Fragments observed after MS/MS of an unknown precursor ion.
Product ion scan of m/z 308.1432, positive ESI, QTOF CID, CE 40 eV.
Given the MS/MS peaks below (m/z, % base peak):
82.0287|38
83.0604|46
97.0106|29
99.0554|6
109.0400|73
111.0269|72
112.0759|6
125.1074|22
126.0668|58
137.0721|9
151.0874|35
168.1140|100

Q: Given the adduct [M+H]+, what is the neutral mass? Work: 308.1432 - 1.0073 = 307.1359 Da.
Candidates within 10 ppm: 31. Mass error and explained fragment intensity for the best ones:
C15H21N3O2S +1.5 ppm, 100%
C12H22FN3O3S -2.2 ppm, 100%
C10H22ClN7S +4.3 ppm, 88%
C12H19F2N3O4 +5.1 ppm, 100%
C8H18FN9OS +6.6 ppm, 100%
No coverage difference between C15H21N3O2S and C12H19F2N3O4 was observed; formula = C15H21N3O2S (+1.5 ppm, RDBE 7).
MS2 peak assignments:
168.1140 C8H14N3O+, loss of C7H8OS
151.0874 C8H11N2O+, loss of C7H11NOS
126.0668 C5H8N3O+, loss of C10H14OS
111.0269 C6H7S+, loss of C9H15N3O2
109.0400 C5H5N2O+, loss of C10H17NOS
83.0604 C4H7N2+, loss of C11H15NO2S
82.0287 C4H4NO+, loss of C11H18N2OS
Observed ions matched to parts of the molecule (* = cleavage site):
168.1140 *NC(=O)c1cn(C)nc1C(C)C
151.0874 *C(=O)c1cn(C)nc1C(C)C
126.0668 *NC(=O)c1cn(C)nc1*
111.0269 *CC(*)c1cccs1
Record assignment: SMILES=CC(C)c1nn(C)cc1C(=O)NC(CCO)c1cccs1; formula=C15H21N3O2S
